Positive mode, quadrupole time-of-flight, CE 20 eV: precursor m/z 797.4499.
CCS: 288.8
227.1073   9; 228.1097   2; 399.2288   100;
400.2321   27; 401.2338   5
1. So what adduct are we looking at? [2M+H]+
2. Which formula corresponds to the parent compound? C23H30N2O4
3. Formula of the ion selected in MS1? C46H61N4O8+
4. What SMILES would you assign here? COc1ccc(C(NC(=O)N2CC(C)C(C)(CO)C2)c2ccccc2OC)cc1
